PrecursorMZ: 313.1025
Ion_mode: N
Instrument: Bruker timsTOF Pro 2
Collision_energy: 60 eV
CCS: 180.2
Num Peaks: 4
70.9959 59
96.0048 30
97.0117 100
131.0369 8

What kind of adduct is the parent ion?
[M-H]-
Candidate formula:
C17H18N2O2S
Main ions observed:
131.0369 C8H5NO-, 97.0117 C5H5S-, 96.0048 C5H4S-
Elucidated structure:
c1(C)ccsc1C(=O)Nc1cc(C(=O)NC2CC2)ccc1C
